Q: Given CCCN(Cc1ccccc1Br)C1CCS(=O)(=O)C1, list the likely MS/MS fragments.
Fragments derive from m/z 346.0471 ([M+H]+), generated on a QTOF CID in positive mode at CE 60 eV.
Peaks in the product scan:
STRONG: 89.0389 [C7H5+]; 90.0467 [C7H6+]; 168.9652 [C7H6Br+].
Ion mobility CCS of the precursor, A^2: 164.4
